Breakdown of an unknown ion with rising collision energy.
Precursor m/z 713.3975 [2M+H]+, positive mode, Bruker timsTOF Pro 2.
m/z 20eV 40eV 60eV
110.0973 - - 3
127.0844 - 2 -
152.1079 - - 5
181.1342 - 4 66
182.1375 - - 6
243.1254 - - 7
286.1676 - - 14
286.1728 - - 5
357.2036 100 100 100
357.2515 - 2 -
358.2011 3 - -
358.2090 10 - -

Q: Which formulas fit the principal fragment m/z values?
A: 357.2036 C18H25N6O2+, 286.1676 C15H20N5O+, 181.1342 C10H17N2O+
Q: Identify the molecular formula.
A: C18H24N6O2
Q: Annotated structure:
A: CN1CCC(N2CCC(NC(=O)c3ccnc4c3ncn4C)CC2)C1=O
